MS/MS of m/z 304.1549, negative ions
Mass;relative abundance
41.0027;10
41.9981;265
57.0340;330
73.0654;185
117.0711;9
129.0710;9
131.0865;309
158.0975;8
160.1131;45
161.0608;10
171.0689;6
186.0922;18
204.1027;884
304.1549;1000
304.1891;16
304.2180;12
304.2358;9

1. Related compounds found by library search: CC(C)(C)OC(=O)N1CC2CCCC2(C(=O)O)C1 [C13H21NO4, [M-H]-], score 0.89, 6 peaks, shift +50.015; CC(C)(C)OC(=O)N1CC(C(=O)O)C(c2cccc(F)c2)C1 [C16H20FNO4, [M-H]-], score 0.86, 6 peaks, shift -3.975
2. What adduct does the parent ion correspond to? [M-H]-
3. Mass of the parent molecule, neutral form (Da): 305.1627
4. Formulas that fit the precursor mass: C15H25F2NOS (-1.0 ppm), C17H23NO4 (-1.7 ppm), C12H23F4NO3 (+2.5 ppm), C10H20FN7O3 (+3.3 ppm), C10H23N7O2S (-4.0 ppm); 9 CHNOPSFCl formulas within 5 ppm
5. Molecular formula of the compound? C17H23NO4
6. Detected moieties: carboxylic acid; carbamate; benzene ring; pyrrolidine
7. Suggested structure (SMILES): Cc1ccc(C2CN(C(=O)OC(C)(C)C)CC2C(=O)O)cc1
8. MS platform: Orbitrap ID-X, MSn scans merged into one pseudo-MS2
9. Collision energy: stepped or merged NCE 20/30/40/60
